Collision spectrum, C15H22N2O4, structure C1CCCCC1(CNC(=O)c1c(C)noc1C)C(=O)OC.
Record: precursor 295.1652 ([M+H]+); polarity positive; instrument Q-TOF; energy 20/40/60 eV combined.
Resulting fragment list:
weak (0-5%): m/z 93.0703	153.0665
medium (5-30%): m/z 82.0290	95.0861	141.0665
strong (30-100%): m/z 124.0399	235.1448	263.1395
